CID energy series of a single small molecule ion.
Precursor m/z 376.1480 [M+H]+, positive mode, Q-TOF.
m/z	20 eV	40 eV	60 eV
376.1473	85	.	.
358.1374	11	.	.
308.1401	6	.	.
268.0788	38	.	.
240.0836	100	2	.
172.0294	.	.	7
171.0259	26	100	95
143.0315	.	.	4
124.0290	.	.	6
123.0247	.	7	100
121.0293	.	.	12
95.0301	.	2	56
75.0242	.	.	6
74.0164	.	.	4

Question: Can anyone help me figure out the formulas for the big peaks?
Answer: 358.1374 C19H18F2N3O2+; 268.0788 C13H12F2NO3+; 240.0836 C12H12F2NO2+; 171.0259 C8H5F2O2+
Question: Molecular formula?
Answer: C19H19F2N3O3
Question: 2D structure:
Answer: C(=O)(NCc1ccccn1)C1CCCN1C(=O)c1ccccc1OC(F)F
